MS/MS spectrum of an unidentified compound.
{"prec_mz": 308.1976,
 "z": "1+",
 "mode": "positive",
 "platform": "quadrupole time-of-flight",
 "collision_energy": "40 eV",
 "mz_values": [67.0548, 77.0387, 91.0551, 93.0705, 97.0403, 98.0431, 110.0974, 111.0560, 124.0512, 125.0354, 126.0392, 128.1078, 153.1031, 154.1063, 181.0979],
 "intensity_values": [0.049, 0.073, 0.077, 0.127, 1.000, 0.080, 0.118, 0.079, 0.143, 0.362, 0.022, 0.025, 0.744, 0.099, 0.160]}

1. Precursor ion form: [M+H]+
2. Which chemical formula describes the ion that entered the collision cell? C16H26N3O3+
3. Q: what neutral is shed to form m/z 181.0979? C7H13NO
4. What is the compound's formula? C16H25N3O3
5. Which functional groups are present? amide; alcohol; pyrazole
6. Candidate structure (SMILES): CC(C)Cn1[nH]c(CC(=O)NC2CC(O)C23CCC3)cc1=O
7. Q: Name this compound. N-{3-hydroxyspiro[3.3]heptan-1-yl}-2-[1-(2-methylpropyl)-5-oxo-2,5-dihydro-1H-pyrazol-3-yl]acetamide
